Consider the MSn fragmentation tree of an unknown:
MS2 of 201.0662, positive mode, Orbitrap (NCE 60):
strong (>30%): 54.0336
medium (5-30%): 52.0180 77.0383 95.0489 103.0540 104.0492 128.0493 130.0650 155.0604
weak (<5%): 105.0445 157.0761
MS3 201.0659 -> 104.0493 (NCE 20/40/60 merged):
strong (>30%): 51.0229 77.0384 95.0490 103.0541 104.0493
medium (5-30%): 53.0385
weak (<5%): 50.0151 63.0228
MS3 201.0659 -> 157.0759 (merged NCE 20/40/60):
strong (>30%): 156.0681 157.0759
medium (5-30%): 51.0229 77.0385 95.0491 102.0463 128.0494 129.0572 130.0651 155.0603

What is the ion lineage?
C11H9N2O2+ -(CO2)-> C10H9N2+
- What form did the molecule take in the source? [M+H]+
- Molecular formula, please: C11H8N2O2
- What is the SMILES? O=C(O)c1cnnc(-c2ccccc2)c1
- What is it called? 6-phenylpyridazine-4-carboxylic acid
